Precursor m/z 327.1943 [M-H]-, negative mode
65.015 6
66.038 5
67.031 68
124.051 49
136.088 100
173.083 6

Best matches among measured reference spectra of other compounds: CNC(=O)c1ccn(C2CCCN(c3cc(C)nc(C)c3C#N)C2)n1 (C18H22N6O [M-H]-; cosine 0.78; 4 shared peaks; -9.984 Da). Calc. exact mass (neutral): 328.2012. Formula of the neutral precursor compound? C17H24N6O. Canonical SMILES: CNC(=O)c1ccn(C2CCCN(c3ccnc(C(C)C)n3)C2)n1. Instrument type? Bruker timsTOF Pro 2. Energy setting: 40 eV. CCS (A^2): 185.2.
